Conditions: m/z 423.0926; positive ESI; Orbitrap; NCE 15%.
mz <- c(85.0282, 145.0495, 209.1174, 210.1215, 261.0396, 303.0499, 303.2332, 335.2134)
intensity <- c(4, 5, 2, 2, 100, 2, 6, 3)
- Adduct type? [M+H]+
- Which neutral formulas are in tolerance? C14H15N8O6P (+0.3 ppm), C19H18O11 (+1.0 ppm), C20H14N4O7 (-2.2 ppm), C13H20ClN6O6P (-4.1 ppm); 144 CHNOPSFCl formulas within 5 ppm
- Suggest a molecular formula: C19H18O11
- Major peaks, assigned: 261.0396 C13H9O6+; 145.0495 C6H9O4+; 85.0282 C4H5O2+
- Identify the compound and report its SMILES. O=c1c2c(O)cc(OC3OC(CO)C(O)C(O)C3O)cc2oc2c(O)ccc(O)c12
